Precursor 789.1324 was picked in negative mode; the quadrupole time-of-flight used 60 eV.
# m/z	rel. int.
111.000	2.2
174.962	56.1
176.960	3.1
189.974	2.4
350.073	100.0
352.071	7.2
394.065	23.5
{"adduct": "[2M-H]-", "neutral_mass": "395.0707", "formula": "C17H18ClN3O4S", "fragments": "350.073 C16H17ClN3O2S-, 174.962 C6H4ClO2S-", "groups": "carboxylic acid, tertiary amine, sulfonamide, benzene ring, pyridine, piperazine, aryl chloride", "smiles": "O=C(O)c1cccnc1CN1CCN(S(=O)(=O)c2cccc(Cl)c2)CC1"}
